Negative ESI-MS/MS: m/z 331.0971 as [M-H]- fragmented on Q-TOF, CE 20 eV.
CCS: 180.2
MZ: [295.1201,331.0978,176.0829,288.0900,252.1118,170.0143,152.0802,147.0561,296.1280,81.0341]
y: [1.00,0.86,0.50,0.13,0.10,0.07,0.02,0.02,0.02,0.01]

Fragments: 295.1201 C16H15N4O2-; 176.0829 C9H10N3O-; 170.0143 C6H5ClN3O-
Neutral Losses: ClH (hydrogen chloride) to 295.1201
Formula: C16H17ClN4O2
Rdbe: 10
Name: 1-(5-chloro-6-oxo-1,6-dihydropyridazin-4-yl)-N-phenylpiperidine-4-carboxamide
Smiles: O=C(Nc1ccccc1)C1CCN(c2cn[nH]c(=O)c2Cl)CC1
